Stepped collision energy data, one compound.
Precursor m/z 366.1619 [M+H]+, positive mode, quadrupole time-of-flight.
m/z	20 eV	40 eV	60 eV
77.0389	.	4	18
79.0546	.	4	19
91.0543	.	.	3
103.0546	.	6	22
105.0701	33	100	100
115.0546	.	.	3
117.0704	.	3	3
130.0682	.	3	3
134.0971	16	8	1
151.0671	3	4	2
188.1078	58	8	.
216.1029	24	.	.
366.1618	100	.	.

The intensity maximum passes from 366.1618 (C21H21FN3O2+) at low energy to 105.0701 (C8H9+) at high energy.
FRAGMENTS	105.0701 C8H9+, 103.0546 C8H7+, 79.0546 C6H7+, 77.0389 C6H5+
FORMULA	C21H20FN3O2
NAME	4-[3-(4-fluoro-3-methylphenyl)-1,2,4-oxadiazol-5-yl]-1-(2-phenylethyl)pyrrolidin-2-one
SMILES	C(CN1CC(c2nc(-c3ccc(F)c(C)c3)no2)CC1=O)c1ccccc1
